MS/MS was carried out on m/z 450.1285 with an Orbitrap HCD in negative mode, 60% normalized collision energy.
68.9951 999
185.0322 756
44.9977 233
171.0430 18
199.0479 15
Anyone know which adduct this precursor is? [M+HCOO]-
Formula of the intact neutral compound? C20H18F3N3O3
Composition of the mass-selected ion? C21H19F3N3O5-
Major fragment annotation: 68.9951 CF3-
Structure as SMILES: O=C(Cn1c(C(F)(F)F)nc2ccccc21)NCc1ccc2c(c1)OCCCO2
Which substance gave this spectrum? N-[(3,4-DIHYDRO-2H-1,5-BENZODIOXEPIN-7-YL)METHYL]-2-[2-(TRIFLUOROMETHYL)-1H-1,3-BENZODIAZOL-1-YL]ACETAMIDE
